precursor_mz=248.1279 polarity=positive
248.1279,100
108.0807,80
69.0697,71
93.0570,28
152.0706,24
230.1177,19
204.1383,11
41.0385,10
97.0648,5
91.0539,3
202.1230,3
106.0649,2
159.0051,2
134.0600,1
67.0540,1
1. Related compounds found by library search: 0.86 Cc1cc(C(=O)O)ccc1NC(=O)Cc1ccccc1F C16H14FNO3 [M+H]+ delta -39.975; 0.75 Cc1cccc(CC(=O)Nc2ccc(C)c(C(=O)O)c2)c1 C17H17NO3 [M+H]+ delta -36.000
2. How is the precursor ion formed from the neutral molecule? [M+H]+
3. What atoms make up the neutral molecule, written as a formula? C14H17NO3
4. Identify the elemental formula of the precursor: C14H18NO3+
5. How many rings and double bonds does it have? 7
6. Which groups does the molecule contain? carboxylic acid, amide, benzene ring
7. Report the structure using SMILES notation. c1cc(C(=O)O)c(C)cc1NC(=O)C1CCCC1
8. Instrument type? Orbitrap ID-X
9. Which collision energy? stepped or merged NCE 20/30/60
